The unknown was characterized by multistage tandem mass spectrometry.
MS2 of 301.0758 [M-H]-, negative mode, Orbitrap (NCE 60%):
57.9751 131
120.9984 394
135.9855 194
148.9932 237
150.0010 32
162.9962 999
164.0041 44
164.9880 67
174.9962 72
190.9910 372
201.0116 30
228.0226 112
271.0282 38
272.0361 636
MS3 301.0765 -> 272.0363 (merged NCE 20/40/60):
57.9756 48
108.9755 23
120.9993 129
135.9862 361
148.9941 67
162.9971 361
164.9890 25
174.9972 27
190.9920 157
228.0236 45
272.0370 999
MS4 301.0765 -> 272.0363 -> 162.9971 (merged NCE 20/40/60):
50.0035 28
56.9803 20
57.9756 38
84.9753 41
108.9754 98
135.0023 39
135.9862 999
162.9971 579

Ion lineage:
C14H13N4O2S- -(C2H5)-> C12H8N4O2S- -(C5H5N2O)-> C7H3N2OS-
Neutral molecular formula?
C14H14N4O2S
Give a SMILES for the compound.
CCOc1ccc2nc(NC(=O)c3ccnn3C)sc2c1
